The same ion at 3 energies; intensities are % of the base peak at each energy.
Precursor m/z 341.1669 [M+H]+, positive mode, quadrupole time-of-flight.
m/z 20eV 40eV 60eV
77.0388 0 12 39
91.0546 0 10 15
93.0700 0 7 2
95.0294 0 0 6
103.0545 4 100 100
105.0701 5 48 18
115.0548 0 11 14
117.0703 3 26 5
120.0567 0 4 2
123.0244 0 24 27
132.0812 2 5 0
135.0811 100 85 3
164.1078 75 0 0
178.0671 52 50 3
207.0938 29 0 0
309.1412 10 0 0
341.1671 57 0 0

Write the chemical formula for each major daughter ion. 309.1412 C19H18FN2O+, 207.0938 C11H12FN2O+, 178.0671 C10H9FNO+, 117.0703 C9H9+, 115.0548 C9H7+, 105.0701 C8H9+, 103.0545 C8H7+, 91.0546 C7H7+. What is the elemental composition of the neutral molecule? C20H21FN2O2. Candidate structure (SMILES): c1cc(-c2nc(CCNC(COC)c3ccccc3)co2)ccc1F.
